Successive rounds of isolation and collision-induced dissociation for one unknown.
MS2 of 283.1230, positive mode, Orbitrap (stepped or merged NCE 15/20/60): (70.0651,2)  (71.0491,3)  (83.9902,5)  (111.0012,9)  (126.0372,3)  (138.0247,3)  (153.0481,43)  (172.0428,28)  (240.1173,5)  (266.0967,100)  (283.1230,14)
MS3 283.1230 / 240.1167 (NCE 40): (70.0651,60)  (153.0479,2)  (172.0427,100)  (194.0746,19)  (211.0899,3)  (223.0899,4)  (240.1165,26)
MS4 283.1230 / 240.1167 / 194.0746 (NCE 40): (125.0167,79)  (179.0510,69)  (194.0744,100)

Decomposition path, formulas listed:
C12H19N4O2S+, minus CHNO gives C11H18N3OS+, minus C2H6O gives C9H12N3S+
{"adduct": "[M+H]+", "formula": "C12H18N4O2S", "smiles": "CC(C)c1nc(C(=O)NC2CCN(C(N)=O)C2)cs1", "name": "N-(1-carbamoylpyrrolidin-3-yl)-2-(propan-2-yl)-1,3-thiazole-4-carboxamide"}
